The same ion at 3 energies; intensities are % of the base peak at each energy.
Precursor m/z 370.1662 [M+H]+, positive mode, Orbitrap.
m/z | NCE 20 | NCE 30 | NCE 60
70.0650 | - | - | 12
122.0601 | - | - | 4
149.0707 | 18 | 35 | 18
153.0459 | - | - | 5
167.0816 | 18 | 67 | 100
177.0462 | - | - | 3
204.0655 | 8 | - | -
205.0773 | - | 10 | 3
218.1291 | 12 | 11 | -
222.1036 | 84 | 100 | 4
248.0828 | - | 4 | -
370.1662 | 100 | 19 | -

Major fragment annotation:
222.1036 C11H13FN3O+, 218.1291 C12H16N3O+, 149.0707 C8H9N2O+, 70.0650 C4H8N+
Candidate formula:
C19H20FN5O2
Any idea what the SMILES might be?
O=C(c1n[nH]c2c1CCCC2)N1CCC(Nc2nc3c(F)cccc3o2)C1
